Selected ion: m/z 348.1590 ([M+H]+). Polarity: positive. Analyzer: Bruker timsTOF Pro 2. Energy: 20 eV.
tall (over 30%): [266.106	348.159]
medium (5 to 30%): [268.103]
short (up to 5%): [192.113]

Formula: C17H22ClN5O
Smiles: Cc1cnn(CC2CCCN2C(=O)c2nc(C(C)C)ncc2Cl)c1
